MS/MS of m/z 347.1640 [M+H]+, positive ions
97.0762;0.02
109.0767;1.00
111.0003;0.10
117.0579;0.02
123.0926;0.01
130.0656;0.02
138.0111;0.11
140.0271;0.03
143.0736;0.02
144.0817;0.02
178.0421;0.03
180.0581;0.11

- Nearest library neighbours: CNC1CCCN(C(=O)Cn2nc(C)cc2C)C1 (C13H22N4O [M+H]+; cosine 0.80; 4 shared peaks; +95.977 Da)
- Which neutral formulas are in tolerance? C23H22O3 (-0.5 ppm), C18H23ClN4O (+2.0 ppm), C9H27N6O4PS (+4.4 ppm), C17H24F2O5 (-7.1 ppm); 65 CHNOPSFCl formulas within 10 ppm
- Give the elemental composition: C18H23ClN4O
- What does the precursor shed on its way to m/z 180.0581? C8H13N3O
- Rings/DBs: 9
- Top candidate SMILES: Cc1c(CCC(=O)NC2CCN(c3cccc(Cl)c3)C2)cnn1C
- Instrument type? Bruker timsTOF Pro 2
- Collision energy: 60 eV
- Collision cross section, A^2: 178.4
